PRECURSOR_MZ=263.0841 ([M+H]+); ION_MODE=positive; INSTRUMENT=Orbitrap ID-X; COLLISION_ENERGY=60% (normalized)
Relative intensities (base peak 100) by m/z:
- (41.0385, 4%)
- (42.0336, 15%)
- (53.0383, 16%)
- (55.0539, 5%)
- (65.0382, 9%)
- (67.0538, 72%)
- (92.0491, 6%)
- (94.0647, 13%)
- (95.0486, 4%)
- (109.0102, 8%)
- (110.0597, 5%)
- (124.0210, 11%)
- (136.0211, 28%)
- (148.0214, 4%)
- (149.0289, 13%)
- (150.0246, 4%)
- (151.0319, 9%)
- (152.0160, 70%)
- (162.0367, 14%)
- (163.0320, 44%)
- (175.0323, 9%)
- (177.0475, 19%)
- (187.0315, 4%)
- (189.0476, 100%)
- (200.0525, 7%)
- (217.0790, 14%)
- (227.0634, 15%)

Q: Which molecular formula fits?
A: C13H14N2O2S
Q: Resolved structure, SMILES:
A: O=C(O)C1CCCN(c2nc3ccccc3s2)C1
